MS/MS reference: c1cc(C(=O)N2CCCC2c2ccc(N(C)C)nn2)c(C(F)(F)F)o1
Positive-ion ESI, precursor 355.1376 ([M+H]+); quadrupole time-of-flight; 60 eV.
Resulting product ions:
132.0727 100
161.0950 78
133.0772 71
118.0529 55
131.0607 49
176.1189 48
160.0874 44
106.0654 38
119.0615 28
163.0007 28
91.0545 28
118.0652 25
79.0544 22
174.1031 18
146.0717 18
77.0387 18
93.0575 17
92.0618 14
116.0499 14
148.0872 13
